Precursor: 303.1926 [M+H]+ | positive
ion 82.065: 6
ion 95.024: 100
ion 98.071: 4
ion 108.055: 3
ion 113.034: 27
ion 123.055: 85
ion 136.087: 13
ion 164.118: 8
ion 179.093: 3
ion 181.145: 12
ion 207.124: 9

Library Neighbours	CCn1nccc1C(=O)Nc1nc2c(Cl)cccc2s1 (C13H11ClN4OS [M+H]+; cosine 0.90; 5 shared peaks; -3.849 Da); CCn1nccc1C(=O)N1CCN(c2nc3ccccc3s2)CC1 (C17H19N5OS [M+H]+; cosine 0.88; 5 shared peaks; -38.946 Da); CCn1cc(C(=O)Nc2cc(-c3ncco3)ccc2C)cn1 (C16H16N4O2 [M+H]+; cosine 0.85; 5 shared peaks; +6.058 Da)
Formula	C15H22N6O
Fragments	136.087 C7H10N3+, 123.055 C6H7N2O+, 95.024 C4H3N2O+
Smiles	CCn1cnnc1C1CCN(C(=O)c2ccnn2CC)CC1
Name	1-(1-ETHYL-1H-PYRAZOLE-5-CARBONYL)-4-(4-ETHYL-4H-1,2,4-TRIAZOL-3-YL)PIPERIDINE
Instrument	Orbitrap ID-X
Collision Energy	60% (normalized)
